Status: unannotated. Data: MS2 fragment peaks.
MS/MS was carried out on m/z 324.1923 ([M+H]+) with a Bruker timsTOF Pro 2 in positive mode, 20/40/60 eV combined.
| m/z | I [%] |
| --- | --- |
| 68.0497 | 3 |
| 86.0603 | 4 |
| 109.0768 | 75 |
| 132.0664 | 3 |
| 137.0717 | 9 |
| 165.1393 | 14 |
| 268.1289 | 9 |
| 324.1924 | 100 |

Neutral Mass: 323.1845
Formula: C16H25N3O4
Rdbe: 6
Groups: carboxylic acid; amide; morpholine; pyrazole
Smiles: Cc1nn(CC(C)C)c(C)c1CC(=O)N1CCOC(C(=O)O)C1
